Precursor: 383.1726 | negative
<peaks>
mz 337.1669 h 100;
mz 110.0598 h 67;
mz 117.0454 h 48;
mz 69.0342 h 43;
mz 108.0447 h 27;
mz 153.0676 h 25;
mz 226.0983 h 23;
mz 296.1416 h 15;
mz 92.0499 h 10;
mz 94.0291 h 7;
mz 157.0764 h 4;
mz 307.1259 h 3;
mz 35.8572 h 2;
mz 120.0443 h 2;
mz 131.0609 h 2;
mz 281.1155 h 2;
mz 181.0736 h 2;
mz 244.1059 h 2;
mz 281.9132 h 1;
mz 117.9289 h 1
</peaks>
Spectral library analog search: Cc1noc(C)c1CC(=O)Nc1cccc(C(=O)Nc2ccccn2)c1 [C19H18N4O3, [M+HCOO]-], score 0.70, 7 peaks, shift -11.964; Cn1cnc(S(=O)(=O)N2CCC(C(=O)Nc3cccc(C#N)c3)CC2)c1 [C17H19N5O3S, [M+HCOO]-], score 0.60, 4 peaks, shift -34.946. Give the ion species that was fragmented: [M+HCOO]-. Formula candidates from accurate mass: C19H22N4O2 (+0.4 ppm), C12H22N10S (-1.7 ppm), C14H25F3N4S (-2.4 ppm), C13H28Cl2N6 (-2.5 ppm); 37 CHNOPSFCl formulas within 10 ppm. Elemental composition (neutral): C19H22N4O2. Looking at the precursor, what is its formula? C20H23N4O4-. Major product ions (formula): 337.1669 C19H21N4O2-, 117.0454 C7H5N2-, 110.0598 C6H8NO-. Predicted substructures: amide, aniline nitrogen, nitrile, benzene ring, piperidine. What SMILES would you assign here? Cc1noc(C)c1CC(=O)NC1CCCN(c2ccccc2C#N)C1. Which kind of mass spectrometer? Bruker timsTOF Pro 2. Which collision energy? 40 eV. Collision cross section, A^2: 206.4.
